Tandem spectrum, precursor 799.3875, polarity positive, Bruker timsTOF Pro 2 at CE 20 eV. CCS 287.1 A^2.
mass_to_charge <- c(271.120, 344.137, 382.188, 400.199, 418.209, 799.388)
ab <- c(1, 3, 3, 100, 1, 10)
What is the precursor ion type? [2M+H]+. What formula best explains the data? C20H25N5O4. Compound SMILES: CC(C)(C)n1cnc(C(=O)Nc2cccc(C(=O)N3CCCCC3C(=O)O)c2)n1.
